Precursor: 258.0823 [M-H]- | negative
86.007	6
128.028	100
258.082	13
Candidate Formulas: C13H19Cl2N (+0.5 ppm), C12H13N5S (+1.6 ppm), C10H20Cl2FNO (-3.9 ppm), C9H19F2NOS2 (+7.6 ppm), C14H11F2N3 (-9.8 ppm); 22 CHNOPSFCl formulas within 10 ppm
Formula: C12H13N5S
Precursor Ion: C12H12N5S-
Groups: benzene ring; imidazole
Smiles: CCc1nsc(NCc2ccc3[nH]cnc3c2)n1
Instrument: Bruker timsTOF Pro 2
Collision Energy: 20/40/60 eV combined
